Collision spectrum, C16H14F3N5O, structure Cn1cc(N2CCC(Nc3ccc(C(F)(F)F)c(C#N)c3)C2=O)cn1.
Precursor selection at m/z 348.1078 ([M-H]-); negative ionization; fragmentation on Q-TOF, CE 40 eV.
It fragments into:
**large** 141.046; 211.049
**medium** 68.995; 150.015; 151.030; 164.033; 169.042; 170.022; 184.038; 185.033; 185.052; 224.020
**small** 102.037; 144.024; 184.043; 239.041
